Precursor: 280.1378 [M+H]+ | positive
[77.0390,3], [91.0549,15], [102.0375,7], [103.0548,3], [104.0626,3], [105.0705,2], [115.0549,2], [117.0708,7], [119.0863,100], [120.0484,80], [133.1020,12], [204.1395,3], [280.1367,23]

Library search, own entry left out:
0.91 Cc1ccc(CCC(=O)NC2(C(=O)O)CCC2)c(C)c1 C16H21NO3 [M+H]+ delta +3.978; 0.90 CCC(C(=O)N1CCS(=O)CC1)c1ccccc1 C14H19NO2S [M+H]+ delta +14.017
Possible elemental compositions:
C12H22FNO3S (+0.3 ppm), C15H21NO2S (+4.4 ppm), C7H17F4N5O2 (-4.7 ppm); 15 CHNOPSFCl formulas within 10 ppm
Provide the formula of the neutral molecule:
C15H21NO2S
What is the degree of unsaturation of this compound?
6
Anyone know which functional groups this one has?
amide; benzene ring
What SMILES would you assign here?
Cc1ccc(CCC(=O)N2CCS(=O)CC2)c(C)c1
Putative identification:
4-[3-(2,4-dimethylphenyl)propanoyl]-1lambda4-thiomorpholin-1-one
Which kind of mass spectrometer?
Bruker timsTOF Pro 2
Collision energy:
20/40/60 eV combined
